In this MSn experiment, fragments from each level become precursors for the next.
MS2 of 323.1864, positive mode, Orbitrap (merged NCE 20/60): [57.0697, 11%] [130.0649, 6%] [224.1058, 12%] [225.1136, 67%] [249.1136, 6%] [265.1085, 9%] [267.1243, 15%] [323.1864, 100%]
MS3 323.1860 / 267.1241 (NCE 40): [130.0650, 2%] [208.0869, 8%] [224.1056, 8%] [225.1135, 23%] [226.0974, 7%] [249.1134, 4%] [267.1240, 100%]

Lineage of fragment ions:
C19H23N4O+, minus C4H8 gives C15H15N4O+
adduct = [M+H]+
formula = C19H22N4O
smiles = Cc1c(-c2cccc(NC(=O)CC(C)(C)C)c2)nc2ncccn12
